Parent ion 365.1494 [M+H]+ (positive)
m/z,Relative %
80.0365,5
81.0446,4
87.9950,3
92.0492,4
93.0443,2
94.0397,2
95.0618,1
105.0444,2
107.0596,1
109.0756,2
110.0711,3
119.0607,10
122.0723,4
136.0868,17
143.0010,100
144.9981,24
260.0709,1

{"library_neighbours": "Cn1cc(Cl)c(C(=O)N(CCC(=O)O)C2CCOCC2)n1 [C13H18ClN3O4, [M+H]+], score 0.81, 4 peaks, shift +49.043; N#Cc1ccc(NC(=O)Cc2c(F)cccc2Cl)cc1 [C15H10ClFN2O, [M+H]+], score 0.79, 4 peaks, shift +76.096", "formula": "C16H21ClN6O2", "fragments": "143.0010 C5H4ClN2O+, 136.0868 C7H10N3+, 119.0607 C7H7N2+", "smiles": "CC(C)n1nccc1C1NC(=O)CCC1NC(=O)c1nn(C)cc1Cl", "instrument": "Bruker timsTOF Pro 2", "collision_energy": "60 eV", "ccs": "187.0"}
